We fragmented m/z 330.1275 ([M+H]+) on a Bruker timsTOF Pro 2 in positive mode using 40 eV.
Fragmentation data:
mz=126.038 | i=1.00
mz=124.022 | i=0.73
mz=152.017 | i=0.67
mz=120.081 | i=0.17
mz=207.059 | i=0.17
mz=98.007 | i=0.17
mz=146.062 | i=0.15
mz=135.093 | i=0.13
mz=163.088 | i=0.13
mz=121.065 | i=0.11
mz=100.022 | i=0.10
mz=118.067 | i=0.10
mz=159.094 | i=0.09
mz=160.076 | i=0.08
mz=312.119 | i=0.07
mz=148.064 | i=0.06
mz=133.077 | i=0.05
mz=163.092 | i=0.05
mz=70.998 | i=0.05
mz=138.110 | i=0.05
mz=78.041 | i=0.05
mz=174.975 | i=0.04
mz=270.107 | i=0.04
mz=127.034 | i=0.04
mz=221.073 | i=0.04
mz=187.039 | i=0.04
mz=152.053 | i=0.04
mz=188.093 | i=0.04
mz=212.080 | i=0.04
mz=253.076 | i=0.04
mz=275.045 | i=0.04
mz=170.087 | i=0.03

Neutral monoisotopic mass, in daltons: 329.1198
Precursor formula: C17H20N3O2S+
Assigned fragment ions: 152.017 C7H6NOS+; 126.038 C6H8NS+; 124.022 C6H6NS+; 120.081 C8H10N+; 98.007 C4H4NS+
Fragment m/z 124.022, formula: C6H6NS+
What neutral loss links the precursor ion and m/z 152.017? C10H14N2O
Which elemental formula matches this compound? C17H19N3O2S
What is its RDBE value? 10
Anyone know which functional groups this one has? amide, benzene ring, thiazole
Structure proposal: CC(=O)Nc1c(C)ccc(NC(=O)c2cnc(C3CC3)s2)c1C
So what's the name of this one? 2-cyclopropyl-N-(3-acetamido-2,4-dimethylphenyl)-1,3-thiazole-5-carboxamide
